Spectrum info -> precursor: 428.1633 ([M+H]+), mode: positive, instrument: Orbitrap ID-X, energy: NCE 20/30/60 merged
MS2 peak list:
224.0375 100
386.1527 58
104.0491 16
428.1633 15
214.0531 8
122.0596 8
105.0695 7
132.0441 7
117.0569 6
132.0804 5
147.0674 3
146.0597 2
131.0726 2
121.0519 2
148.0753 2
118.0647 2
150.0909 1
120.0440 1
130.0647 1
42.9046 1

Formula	C22H25N3O4S
Smiles	CC(=O)c1ccc(N2CCN(C(=O)c3cccc(N4CCCS4(=O)=O)c3)CC2)cc1
